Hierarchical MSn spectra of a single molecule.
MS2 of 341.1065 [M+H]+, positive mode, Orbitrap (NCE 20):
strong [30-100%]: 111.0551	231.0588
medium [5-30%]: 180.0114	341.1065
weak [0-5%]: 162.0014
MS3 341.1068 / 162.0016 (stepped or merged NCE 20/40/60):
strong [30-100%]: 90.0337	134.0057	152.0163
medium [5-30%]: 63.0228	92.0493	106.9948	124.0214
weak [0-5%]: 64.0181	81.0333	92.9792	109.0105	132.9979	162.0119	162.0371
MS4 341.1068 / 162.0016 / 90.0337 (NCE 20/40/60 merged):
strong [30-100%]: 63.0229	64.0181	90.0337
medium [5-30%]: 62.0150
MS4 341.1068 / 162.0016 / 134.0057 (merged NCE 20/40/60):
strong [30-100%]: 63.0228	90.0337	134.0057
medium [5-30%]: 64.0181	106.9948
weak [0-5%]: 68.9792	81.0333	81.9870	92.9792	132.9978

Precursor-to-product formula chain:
C17H17N4O2S+, minus C9H13N3O gives C8H4NOS+, minus CO gives C7H4NS+
formula: C17H16N4O2S
smiles: c1(C)nccc(OC2CCN(C(=O)c3nc4ccccc4s3)C2)n1
name: 2-{3-[(2-methylpyrimidin-4-yl)oxy]pyrrolidine-1-carbonyl}-1,3-benzothiazole
